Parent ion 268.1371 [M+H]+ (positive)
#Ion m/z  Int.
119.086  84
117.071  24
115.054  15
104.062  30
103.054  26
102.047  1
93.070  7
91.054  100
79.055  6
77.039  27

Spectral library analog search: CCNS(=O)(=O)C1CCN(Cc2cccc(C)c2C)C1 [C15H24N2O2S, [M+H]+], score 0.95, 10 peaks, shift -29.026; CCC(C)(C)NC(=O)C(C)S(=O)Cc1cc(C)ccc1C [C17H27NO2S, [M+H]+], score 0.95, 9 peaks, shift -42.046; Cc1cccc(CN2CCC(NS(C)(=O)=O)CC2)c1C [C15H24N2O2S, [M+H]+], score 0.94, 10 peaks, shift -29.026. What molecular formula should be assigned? C14H21NO2S. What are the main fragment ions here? 119.086 C9H11+, 104.062 C8H8+, 103.054 C8H7+, 91.054 C7H7+, 77.039 C6H5+. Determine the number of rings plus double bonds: 5. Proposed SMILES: Cc1ccc(C)c(CN(C)C2CCS(=O)(=O)C2)c1. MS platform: Bruker timsTOF Pro 2. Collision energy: 60 eV. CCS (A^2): 161.0.
